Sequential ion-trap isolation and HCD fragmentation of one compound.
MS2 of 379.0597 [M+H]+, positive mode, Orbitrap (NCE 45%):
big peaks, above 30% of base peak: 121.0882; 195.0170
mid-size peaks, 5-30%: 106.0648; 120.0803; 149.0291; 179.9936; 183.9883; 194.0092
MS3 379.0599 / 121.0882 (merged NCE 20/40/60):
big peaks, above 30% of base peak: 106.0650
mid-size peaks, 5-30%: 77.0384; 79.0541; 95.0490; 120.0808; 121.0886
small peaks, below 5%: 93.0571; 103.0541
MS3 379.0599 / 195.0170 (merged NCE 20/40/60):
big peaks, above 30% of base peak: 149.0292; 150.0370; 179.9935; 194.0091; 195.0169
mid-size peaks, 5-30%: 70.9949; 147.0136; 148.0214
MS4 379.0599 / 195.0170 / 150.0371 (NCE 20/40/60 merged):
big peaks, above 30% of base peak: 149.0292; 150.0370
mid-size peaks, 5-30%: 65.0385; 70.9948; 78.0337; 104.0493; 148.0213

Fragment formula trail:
C17H19N2O2S3+, minus C9H8NO2S3 gives C8H11N+
C17H19N2O2S3+, minus C8H10NO2S gives C9H9NS2+, minus CHS gives C8H8NS+
{"formula": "C17H18N2O2S3", "smiles": "CCc1ccccc1NS(=O)(=O)c1cc(-c2nc(C)cs2)sc1C", "name": "N-(2-ethylphenyl)-2-methyl-5-(4-methyl-1,3-thiazol-2-yl)thiophene-3-sulfonamide"}
